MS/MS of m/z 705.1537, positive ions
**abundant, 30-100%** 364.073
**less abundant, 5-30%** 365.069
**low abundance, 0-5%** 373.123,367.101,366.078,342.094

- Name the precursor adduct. [2M+Na]+
- Give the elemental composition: C17H15N3O3S
- Annotate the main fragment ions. 364.073 C17H15N3NaO3S+
- Which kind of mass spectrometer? Bruker timsTOF Pro 2
- Energy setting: 20 eV
- CCS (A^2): 258.0
